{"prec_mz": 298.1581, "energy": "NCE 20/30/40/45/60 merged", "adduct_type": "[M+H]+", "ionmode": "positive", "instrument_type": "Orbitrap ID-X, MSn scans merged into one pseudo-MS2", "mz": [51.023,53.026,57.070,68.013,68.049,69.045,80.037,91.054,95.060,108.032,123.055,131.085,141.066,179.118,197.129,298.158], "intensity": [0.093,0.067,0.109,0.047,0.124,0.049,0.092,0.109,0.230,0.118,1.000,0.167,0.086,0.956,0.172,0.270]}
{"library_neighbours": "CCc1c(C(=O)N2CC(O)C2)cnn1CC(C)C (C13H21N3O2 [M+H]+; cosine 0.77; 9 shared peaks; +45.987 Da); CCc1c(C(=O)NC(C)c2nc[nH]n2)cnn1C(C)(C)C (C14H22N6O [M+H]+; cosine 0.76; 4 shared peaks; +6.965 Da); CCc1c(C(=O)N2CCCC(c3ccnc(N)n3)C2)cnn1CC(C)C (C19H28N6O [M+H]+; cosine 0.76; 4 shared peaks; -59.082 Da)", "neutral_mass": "297.1511", "formula": "C14H23N3O2S", "diagnostic_ions": "57.070 = butyl cation", "groups": "amide; pyrazole", "smiles": "CCc1c(C(=O)N2CC[S+]([O-])CC2)cnn1CC(C)C"}
